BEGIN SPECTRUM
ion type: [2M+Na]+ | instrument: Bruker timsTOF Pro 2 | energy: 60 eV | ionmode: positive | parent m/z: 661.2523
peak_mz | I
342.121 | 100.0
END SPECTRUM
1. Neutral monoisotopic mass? 319.1321
2. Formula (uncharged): C19H17N3O2
3. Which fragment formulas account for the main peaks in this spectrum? 342.121 C19H17N3NaO2+
4. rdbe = 13
